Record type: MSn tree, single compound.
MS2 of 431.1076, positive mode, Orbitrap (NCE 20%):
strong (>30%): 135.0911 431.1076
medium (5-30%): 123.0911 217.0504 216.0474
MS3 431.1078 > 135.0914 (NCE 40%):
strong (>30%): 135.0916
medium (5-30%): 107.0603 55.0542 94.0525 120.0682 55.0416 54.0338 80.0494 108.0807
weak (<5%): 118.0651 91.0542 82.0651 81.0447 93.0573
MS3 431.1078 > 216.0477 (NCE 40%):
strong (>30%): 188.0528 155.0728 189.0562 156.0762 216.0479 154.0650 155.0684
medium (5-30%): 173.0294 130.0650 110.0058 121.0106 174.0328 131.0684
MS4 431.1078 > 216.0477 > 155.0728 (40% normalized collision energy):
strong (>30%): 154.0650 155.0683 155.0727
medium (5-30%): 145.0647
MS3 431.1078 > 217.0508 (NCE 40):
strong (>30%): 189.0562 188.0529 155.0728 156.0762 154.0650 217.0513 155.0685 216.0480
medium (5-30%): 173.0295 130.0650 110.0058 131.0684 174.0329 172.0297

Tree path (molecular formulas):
C20H24BrN4O2+ -(C12H13BrN2O2)-> C8H11N2+
adduct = [M+H]+
formula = C20H23BrN4O2
smiles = O=C(NCc1cnc2n1CCCC2)C1CCCN1C(=O)c1ccc(Br)cc1
